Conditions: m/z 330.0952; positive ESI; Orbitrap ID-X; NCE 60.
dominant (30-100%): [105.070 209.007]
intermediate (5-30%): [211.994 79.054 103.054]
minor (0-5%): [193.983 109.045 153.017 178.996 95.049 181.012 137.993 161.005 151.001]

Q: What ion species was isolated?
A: [M+H]+
Q: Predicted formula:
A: C18H16FNO2S
Q: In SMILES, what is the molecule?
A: COc1c(C(=O)NC(C)c2ccccc2)sc2cccc(F)c12
